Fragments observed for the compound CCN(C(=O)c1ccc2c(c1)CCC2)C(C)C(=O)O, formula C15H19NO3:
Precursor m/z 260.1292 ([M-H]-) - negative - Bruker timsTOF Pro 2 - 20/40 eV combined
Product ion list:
S (30-100%): 117.0712 [C9H9-]; 188.1086 [C12H14NO-]; 214.1243 [C14H16NO-]; 260.1292 [C15H18NO3-]
M (5-30%): 185.0833 [C12H11NO-]; 216.1390 [C14H18NO-]
W (0-5%): 145.0659 [C10H9O-]; 186.0919 [C12H12NO-]
CCS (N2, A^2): 169.4
